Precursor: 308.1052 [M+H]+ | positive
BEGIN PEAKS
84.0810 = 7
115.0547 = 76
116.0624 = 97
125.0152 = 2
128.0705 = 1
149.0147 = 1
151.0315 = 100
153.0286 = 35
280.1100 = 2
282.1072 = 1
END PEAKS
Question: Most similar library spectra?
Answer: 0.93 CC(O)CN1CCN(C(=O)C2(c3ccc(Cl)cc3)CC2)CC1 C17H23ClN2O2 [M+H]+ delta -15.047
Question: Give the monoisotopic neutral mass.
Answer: 307.0975
Question: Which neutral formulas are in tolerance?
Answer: C8H20Cl2FN5O2 (+0.4 ppm), C9H18ClN7OS (-0.9 ppm), C16H18ClNO3 (+1.3 ppm), C10H19ClN5O2P (+4.7 ppm); 47 CHNOPSFCl formulas within 10 ppm
Question: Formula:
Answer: C16H18ClNO3
Question: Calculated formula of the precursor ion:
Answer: C16H19ClNO3+
Question: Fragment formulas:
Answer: 151.0315 C9H8Cl+; 116.0624 C9H8+; 115.0547 C9H7+; 84.0810 C5H10N+
Question: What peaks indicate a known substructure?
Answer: 125.0152 = chlorobenzyl; 84.0810 = tetrahydropyridinium (piperidine type)
Question: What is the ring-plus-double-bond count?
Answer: 8
Question: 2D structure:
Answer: O=C(O)C1CCCN(C(=O)C2(c3ccc(Cl)cc3)CC2)C1
Question: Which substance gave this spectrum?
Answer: 1-[1-(4-chlorophenyl)cyclopropanecarbonyl]piperidine-3-carboxylic acid
Question: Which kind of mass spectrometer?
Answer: Bruker timsTOF Pro 2
Question: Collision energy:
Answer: 40 eV
Question: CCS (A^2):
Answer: 168.7
